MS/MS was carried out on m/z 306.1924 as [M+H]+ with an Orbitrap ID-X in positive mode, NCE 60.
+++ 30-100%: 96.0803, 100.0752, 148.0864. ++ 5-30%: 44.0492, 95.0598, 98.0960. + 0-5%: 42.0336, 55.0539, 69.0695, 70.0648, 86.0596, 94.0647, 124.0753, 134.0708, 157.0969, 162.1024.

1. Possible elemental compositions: C15H23N5O2 (-0.2 ppm), C15H31NOS2 (+1.4 ppm), C12H24FN5O3 (-3.9 ppm), C10H23F4N5O (+4.1 ppm), C14H27NO6 (+4.2 ppm); 6 CHNOPSFCl formulas within 5 ppm
2. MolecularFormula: C15H23N5O2
3. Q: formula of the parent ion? C15H24N5O2+
4. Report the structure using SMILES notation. O=C(CN1CCC(Nc2ccncn2)CC1)N1CCOCC1
